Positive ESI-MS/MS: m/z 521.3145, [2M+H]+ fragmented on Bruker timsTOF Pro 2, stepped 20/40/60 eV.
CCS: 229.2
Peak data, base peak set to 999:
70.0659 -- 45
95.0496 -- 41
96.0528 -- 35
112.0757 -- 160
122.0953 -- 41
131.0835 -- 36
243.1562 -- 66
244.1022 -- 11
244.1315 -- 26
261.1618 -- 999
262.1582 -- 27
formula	C15H20N2O2
precursor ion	C30H41N4O4+
fragments	112.0757 C6H10NO+; 95.0496 C6H7O+; 70.0659 C4H8N+
groups	amide; lactam; benzene ring
smiles	Cc1ccc(NC(=O)C2CCCCC(=O)N2)c(C)c1
